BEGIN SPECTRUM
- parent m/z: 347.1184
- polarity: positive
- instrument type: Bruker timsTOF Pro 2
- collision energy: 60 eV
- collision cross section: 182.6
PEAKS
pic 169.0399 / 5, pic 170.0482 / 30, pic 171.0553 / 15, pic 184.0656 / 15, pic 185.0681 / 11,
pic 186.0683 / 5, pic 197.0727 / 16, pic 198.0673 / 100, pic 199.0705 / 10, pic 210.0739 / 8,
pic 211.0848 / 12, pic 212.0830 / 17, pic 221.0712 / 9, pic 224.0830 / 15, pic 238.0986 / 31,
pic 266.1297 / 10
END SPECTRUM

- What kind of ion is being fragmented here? [M+H]+
- exact_mass_neutral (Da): 346.1100
- Formula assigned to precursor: C16H19N4O3S+
- Formula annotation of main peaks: 238.0986 C14H12N3O+; 198.0673 C11H8N3O+; 170.0482 C10H6N2O+
- Name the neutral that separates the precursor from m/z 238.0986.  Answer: C2H7NO2S
- What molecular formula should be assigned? C16H18N4O3S
- rdbe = 10
- Identify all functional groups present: sulfonamide, benzene ring, piperidine, furan, pyrimidine
- Structure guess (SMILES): NS(=O)(=O)CC1CCN(c2ncnc3c2oc2ccccc23)CC1
